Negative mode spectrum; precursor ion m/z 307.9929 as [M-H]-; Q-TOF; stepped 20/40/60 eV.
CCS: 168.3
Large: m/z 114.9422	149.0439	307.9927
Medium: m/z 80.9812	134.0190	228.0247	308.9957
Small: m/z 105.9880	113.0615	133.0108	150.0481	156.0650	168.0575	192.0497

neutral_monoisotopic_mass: 308.9993
Proposed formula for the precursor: C11H12Cl2NO3S-
Give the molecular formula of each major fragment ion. 228.0247 C10H11ClNOS-; 156.0650 C7H10NO3-; 114.9422 C4ClS-; 113.0615 C6H9O2-; 80.9812 C4HS-
What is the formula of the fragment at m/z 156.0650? C7H10NO3-
Which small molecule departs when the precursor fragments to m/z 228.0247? CHClO2
Neutral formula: C11H13Cl2NO3S
Degree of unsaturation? 5
Functional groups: carboxylic acid, amide, thiophene, aryl chloride
Report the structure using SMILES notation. C(=O)(O)C(C)(CCC)NC(=O)c1cc(Cl)sc1Cl
